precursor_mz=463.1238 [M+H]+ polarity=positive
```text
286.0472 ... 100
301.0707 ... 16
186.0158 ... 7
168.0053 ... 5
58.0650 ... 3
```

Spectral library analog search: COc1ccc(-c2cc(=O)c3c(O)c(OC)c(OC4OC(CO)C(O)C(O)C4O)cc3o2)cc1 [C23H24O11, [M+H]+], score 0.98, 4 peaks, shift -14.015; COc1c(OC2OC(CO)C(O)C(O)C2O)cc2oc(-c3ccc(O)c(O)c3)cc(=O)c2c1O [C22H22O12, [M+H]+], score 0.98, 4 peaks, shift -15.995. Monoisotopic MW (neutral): 462.1162. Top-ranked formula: C22H22O11. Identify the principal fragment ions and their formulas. 301.0707 C16H13O6+, 286.0472 C15H10O6+. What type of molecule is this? Phenylpropanoids and polyketides > Flavonoids > Flavonoid glycosides. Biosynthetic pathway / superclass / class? Shikimates and Phenylpropanoids / Flavonoids / Flavones. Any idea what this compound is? Homoplantaginin. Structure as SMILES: c1(-c2cc(=O)c3c(O)c(OC)c(OC4OC(CO)C(O)C(O)C4O)cc3o2)ccc(O)cc1. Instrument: Orbitrap ID-X. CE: 60% (normalized).
